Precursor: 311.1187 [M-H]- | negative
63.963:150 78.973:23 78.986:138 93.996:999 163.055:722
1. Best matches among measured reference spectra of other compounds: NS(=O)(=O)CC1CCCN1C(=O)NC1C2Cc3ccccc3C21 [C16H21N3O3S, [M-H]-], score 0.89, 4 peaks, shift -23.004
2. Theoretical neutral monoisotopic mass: 312.1256
3. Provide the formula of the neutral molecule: C13H20N4O3S
4. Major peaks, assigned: 163.055 C5H11N2O2S-; 93.996 CH4NO2S-; 78.986 CH3O2S-; 63.963 O2S-
5. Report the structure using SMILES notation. CC(NC(=O)N1CCN(S(C)(=O)=O)CC1)c1cccnc1
6. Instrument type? Bruker timsTOF Pro 2
7. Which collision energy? 40 eV
8. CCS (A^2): 171.5
